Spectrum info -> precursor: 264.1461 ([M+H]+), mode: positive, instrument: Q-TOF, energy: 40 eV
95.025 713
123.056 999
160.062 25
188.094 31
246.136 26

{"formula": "C12H17N5O2", "smiles": "CCn1ccc(C(=O)Nc2cnn(CCOC)c2)n1", "name": "1-ethyl-N-[1-(2-methoxyethyl)-1H-pyrazol-4-yl]-1H-pyrazole-3-carboxamide"}
